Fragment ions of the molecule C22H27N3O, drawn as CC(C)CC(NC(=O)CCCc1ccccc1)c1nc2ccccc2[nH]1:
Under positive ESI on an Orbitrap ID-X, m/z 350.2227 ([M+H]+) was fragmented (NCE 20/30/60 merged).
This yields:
187.123 (100, C12H15N2+), 131.060 (53, C8H7N2+), 350.223 (51, C22H28N3O+), 132.068 (22, C8H8N2+), 204.150 (18, C12H18N3+), 145.076 (16, C9H9N2+), 91.054 (11, C7H7+), 119.060 (5, C7H7N2+), 129.070 (5, C10H9+), 172.100 (3, C11H12N2+), 147.080 (2, C10H11O+)
